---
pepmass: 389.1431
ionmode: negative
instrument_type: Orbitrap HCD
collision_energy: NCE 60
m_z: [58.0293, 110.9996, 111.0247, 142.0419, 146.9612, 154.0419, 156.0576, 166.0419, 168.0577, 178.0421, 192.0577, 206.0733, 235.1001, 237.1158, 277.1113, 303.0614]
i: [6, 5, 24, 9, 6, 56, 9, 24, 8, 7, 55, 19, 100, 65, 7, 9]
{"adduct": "[M-H]-", "formula": "C19H20F2N4O3", "groups": "amide; aniline nitrogen; benzene ring; pyrrolidine; pyrimidine; aryl fluoride", "smiles": "C(=O)(COc1ccccc1F)N1CC2CN(c3nc(C)c(F)c(=O)[nH]3)CC2C1"}
